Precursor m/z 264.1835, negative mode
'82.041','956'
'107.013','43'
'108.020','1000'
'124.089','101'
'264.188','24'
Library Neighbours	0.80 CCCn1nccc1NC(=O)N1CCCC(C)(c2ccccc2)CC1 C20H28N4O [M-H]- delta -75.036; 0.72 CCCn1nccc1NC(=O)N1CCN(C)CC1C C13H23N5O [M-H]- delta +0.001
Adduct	[M-H]-
Formula	C13H23N5O
Fragments	124.089 C6H10N3-; 108.020 C4H2N3O-; 82.041 C3H4N3-
Smiles	CC1CN(C)CCN1C(=O)Nc1ccnn1C(C)C
Name	2,4-dimethyl-N-[1-(propan-2-yl)-1H-pyrazol-5-yl]piperazine-1-carboxamide
Instrument	Bruker timsTOF Pro 2
Collision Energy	40 eV
Ccs	169.3
